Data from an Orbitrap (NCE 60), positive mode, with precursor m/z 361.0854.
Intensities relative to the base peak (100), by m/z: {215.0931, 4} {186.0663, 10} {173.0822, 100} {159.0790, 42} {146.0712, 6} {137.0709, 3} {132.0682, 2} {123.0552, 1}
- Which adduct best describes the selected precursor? [M+H]+
- Which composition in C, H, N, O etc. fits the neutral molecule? C17H14ClFN4O2
- Which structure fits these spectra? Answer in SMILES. O=C(COc1ccc(F)cc1Cl)NCc1ccc(-n2ccnc2)nc1
